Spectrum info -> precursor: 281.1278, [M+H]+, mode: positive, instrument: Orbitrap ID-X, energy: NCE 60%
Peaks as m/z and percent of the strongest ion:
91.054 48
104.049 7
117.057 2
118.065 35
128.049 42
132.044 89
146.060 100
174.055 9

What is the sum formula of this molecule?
C17H16N2O2
Functional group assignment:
carboxylic acid, secondary amine, benzene ring, indole
Any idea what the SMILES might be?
O=C(O)C(NCc1ccccc1)c1c[nH]c2ccccc12
Title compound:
(benzylamino)(1H-indol-3-yl)acetic acid
